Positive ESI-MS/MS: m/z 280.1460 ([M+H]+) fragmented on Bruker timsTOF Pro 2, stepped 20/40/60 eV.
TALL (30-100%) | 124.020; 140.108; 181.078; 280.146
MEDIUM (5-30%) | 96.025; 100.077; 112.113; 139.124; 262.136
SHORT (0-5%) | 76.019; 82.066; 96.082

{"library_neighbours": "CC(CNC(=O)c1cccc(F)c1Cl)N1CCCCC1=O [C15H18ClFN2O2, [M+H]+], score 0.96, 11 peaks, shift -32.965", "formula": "C14H18FN3O2", "precursor_ion": "C14H19FN3O2+", "fragments": "262.136 C14H17FN3O+, 181.078 C9H10FN2O+, 140.108 C8H14NO+, 124.020 C6H3FNO+, 96.025 C5H3FN+", "groups": "amide, lactam, pyridine, aryl fluoride", "smiles": "CC(CNC(=O)c1ccncc1F)N1CCCCC1=O"}
